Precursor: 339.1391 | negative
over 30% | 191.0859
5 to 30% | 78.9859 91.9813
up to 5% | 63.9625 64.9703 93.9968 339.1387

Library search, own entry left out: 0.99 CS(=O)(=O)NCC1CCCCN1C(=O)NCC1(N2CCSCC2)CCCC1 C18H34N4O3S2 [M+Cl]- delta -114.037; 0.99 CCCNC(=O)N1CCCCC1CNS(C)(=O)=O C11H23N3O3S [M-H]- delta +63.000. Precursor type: [M-H]-. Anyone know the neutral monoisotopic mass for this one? 340.1457. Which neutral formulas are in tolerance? C16H24N2O4S (+2.1 ppm), C12H23F2N4O3P (-3.5 ppm), C19H20F4O (+4.0 ppm), C17H25O5P (+7.1 ppm), C13H20N6O5 (-9.2 ppm); 60 CHNOPSFCl formulas within 10 ppm. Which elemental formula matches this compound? C16H24N2O4S. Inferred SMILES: COc1ccccc1CC(=O)N1CCCCC1CNS(C)(=O)=O. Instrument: Bruker timsTOF Pro 2. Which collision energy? 20/40/60 eV combined. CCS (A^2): 177.8.
